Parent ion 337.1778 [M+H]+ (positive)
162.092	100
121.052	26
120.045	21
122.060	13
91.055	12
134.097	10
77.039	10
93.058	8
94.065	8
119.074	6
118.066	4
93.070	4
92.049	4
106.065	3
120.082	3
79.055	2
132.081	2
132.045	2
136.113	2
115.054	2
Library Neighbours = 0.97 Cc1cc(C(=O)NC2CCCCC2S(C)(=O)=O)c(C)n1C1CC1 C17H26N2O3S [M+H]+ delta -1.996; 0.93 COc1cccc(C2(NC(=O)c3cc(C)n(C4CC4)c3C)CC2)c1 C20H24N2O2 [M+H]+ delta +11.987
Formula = C18H20N6O
Precursor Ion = C18H21N6O+
Diagnostic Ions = 91.055 = benzyl/tropylium, 77.039 = phenyl
Groups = amide; benzene ring
Smiles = Cc1cc(C(=O)Nc2ccc(Cc3nnn[nH]3)cc2)c(C)n1C1CC1
Instrument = Bruker timsTOF Pro 2
Collision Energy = 60 eV
Ccs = 191.5
